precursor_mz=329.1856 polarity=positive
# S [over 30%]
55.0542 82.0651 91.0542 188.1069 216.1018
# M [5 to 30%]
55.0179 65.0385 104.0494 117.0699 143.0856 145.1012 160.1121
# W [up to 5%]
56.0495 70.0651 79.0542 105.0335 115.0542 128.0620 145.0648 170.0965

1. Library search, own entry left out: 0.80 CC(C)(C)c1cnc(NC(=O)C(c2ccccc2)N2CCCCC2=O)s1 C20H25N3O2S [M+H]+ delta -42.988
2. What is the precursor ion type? [M+H]+
3. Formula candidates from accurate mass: C19H24N2O3 (-1.1 ppm), C14H25ClN6O (+1.5 ppm), C14H24F4N2O2 (+2.8 ppm); 18 CHNOPSFCl formulas within 5 ppm
4. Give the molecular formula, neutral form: C19H24N2O3
5. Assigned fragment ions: 216.1018 C13H14NO2+; 188.1069 C12H14NO+; 91.0542 C7H7+; 82.0651 C5H8N+; 55.0542 C4H7+
6. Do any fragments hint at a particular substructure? 91.0542 = benzyl/tropylium
7. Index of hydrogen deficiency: 9
8. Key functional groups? amide, lactam, benzene ring
9. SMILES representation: O=C(NCC1C2COCC12)C(c1ccccc1)N1CCCCC1=O
10. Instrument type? Orbitrap ID-X, MSn scans merged into one pseudo-MS2
11. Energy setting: merged NCE 15/20/40/60
